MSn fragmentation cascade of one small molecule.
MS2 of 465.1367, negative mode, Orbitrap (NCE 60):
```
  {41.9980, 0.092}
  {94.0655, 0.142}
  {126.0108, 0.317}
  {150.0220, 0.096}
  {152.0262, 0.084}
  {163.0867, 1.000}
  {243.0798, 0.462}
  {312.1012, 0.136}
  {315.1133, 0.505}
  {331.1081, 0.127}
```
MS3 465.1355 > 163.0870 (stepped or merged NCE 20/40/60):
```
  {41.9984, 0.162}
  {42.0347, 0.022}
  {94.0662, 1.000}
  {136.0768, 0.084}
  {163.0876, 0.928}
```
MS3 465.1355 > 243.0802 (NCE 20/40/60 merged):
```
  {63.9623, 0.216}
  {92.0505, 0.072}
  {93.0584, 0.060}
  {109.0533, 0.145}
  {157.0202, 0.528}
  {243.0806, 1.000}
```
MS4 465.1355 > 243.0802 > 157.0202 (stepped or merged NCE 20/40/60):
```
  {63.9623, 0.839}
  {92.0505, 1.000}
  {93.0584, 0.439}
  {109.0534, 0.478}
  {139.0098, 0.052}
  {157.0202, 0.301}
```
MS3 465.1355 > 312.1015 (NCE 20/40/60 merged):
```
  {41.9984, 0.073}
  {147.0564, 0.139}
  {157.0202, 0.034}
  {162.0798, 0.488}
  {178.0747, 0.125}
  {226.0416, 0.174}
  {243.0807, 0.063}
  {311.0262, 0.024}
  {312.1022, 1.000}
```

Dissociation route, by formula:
C21H26ClN4O4S- -(C12H15ClN2O3S)-> C9H11N2O-
C21H26ClN4O4S- -(C11H11ClN2O)-> C10H15N2O3S- -(C4H8NO)-> C6H7NO2S-
{"adduct": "[M-H]-", "formula": "C21H27ClN4O4S", "name": "4-({5-[4-(3-CHLOROPHENYL)PIPERAZINE-1-CARBONYL]-2,4-DIMETHYL-1H-PYRROL-3-YL}SULFONYL)MORPHOLINE", "smiles": "Cc1[nH]c(C(=O)N2CCN(c3cccc(Cl)c3)CC2)c(C)c1S(=O)(=O)N1CCOCC1"}
